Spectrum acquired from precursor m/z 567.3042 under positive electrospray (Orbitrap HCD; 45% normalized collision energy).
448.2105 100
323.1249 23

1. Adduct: [M+H]+
2. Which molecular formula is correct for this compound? C28H38N8O5
3. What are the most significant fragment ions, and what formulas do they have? 323.1249 C16H15N6O2+
4. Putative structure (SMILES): CC1CN(C(=O)Nc2ccc(-c3nc(N4CCOCC4)c4cnn(CCCCCCC(=O)NO)c4n3)cc2)CCO1
5. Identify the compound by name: HDACs/mTOR Inhibitor 1
